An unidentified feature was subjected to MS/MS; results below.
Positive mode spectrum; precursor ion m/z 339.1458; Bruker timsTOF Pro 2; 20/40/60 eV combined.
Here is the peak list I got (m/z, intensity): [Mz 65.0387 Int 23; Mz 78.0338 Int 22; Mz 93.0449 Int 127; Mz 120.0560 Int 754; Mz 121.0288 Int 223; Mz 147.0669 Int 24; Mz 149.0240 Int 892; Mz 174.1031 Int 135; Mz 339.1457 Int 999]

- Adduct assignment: [M+H]+
- Which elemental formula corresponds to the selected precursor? C18H19N4O3+
- Annotated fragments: 174.1031 C10H12N3+; 149.0240 C8H5O3+; 121.0288 C7H5O2+; 120.0560 C6H6N3+
- The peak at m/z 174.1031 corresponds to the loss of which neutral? C8H7NO3
- Neutral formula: C18H18N4O3
- Structural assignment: CC(C)C(NC(=O)c1ccc2c(c1)OCO2)c1nnc2ccccn12
- Compound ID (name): N-(2-methyl-1-{[1,2,4]triazolo[4,3-a]pyridin-3-yl}propyl)-1,3-dioxaindane-5-carboxamide
